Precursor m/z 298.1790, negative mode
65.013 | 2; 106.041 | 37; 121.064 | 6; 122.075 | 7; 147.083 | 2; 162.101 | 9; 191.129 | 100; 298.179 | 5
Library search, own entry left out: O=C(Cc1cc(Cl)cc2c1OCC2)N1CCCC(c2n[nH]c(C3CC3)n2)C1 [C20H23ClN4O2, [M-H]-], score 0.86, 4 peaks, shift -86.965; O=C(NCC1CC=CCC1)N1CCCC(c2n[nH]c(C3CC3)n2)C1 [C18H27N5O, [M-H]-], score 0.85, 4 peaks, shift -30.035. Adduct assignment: [M-H]-. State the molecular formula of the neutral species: C15H21N7. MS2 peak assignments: 191.129 C10H15N4-; 121.064 C6H7N3-; 106.041 C5H4N3-. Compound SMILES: Cc1cc(N2CCCC(c3n[nH]c(C4CC4)n3)C2)nc(N)n1. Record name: 4-[3-(5-cyclopropyl-1H-1,2,4-triazol-3-yl)piperidin-1-yl]-6-methylpyrimidin-2-amine. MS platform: Bruker timsTOF Pro 2. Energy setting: 40 eV. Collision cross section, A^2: 183.3.
